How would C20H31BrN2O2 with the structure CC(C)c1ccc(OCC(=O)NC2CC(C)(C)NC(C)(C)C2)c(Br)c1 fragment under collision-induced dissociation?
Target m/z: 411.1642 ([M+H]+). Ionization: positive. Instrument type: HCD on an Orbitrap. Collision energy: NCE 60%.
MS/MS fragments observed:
227.0076 13 C10H12BrO+
184.9601 19 C7H6BrO+
123.1168 26 C9H15+
97.0884 5 C6H11N+
96.0807 31 C6H10N+
95.0854 7 C7H11+
84.0806 30 C5H10N+
82.0649 16 C5H8N+
81.0697 38 C6H9+
79.0541 8 C6H7+
67.0540 5 C5H7+
58.0650 100 C3H8N+
